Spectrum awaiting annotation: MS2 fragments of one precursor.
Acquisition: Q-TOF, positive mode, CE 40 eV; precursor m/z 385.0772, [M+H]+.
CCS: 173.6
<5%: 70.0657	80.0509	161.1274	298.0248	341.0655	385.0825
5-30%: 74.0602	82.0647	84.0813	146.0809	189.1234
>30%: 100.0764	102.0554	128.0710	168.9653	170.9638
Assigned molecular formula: C16H21BrN2O4
Structural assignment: CN(CC(=O)O)CC1CN(C(=O)Cc2cccc(Br)c2)CCO1
